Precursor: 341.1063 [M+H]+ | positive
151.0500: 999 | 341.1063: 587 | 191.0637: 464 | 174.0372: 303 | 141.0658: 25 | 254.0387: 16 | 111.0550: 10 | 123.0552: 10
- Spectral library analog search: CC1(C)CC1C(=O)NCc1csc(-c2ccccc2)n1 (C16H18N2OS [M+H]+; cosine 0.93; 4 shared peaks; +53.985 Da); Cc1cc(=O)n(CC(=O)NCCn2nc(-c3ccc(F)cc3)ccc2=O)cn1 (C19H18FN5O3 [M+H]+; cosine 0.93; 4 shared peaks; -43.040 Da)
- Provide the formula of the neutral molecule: C17H16N4O2S
- What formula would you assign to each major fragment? 191.0637 C10H11N2S+, 174.0372 C10H8NS+, 151.0500 C7H7N2O2+
- To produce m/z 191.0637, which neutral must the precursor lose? C7H6N2O2
- What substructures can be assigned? amide, pyridine, thiophene, pyrimidine
- Give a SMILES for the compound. Cc1cc(=O)n(CC(=O)NCc2cccnc2-c2cccs2)cn1
- Instrument: Orbitrap ID-X
- Energy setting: NCE 20
